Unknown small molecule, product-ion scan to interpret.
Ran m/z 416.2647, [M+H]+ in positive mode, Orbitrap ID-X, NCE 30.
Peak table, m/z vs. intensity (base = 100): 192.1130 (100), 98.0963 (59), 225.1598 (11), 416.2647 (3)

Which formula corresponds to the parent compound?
C22H33N5O3
Assigned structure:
CC(C)(C)c1cn2nc(OCC3CCN(C(=O)NC4CCOCC4)CC3)ccc2n1
